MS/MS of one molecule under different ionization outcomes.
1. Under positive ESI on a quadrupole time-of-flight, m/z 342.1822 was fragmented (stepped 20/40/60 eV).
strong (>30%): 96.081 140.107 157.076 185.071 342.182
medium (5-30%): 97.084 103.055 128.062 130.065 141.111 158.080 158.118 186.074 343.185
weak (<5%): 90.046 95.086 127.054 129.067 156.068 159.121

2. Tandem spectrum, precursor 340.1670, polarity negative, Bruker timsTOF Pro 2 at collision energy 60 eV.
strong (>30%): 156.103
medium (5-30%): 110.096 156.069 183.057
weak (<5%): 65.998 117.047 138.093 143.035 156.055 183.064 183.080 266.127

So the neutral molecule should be 341.1749 from 342.1822 as [M+H]+, 341.1743 from 340.1670 as [M-H]-.
MolecularFormula:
C19H23N3O3
Major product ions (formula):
from the [M+H]+ precursor, 185.071 C11H9N2O+, 158.118 C8H16NO2+, 157.076 C10H9N2+, 140.107 C8H14NO+, 96.081 C6H10N+
Give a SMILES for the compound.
O=C(O)CCC1CCCN(C(=O)Cc2ccc(-n3cccn3)cc2)C1
